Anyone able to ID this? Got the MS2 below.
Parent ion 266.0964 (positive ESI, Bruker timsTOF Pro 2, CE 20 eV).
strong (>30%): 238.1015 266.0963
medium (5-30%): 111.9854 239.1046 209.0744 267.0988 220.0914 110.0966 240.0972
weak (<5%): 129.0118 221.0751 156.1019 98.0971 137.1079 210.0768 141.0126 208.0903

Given [M+H]+, one obtains M = 266.0964 - 1.0073 = 265.0891 Da.
Mass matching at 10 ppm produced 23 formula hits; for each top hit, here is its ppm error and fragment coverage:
C9H16FN3O3S -2.0 ppm, 80%
C12H15N3O2S +2.4 ppm, 81%
C11H17ClFNO3 +3.9 ppm, 70%
The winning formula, C12H15N3O2S, shows a +2.4 ppm deviation and RDBE 7.
Here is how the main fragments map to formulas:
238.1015 C11H16N3OS+, loss of carbon monoxide (CO)
221.0751 C11H13N2OS+, loss of formamide (or NH3 + CO) (CH3NO)
220.0914 C11H14N3S+, loss of CH2O2
209.0744 C10H13N2OS+, loss of C2H3NO
129.0118 C4H5N2OS+, loss of C8H11NO
111.9854 C4H2NOS+, loss of C8H14N2O
110.0966 C7H12N+, loss of C5H4N2O2S
Structural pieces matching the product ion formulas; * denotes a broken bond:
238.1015 *CN(C(=O)c1cscn1)C1CCCCC1N*
221.0751 *CN(C(=O)c1cscn1)C1CCCCC1*
209.0744 *C1CCCCC1N(*)C(=O)c1cscn1
129.0118 *N(*)C(=O)c1cscn1
What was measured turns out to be O=C1CN(C(=O)c2cscn2)C2CCCCC2N1, i.e. C12H15N3O2S.
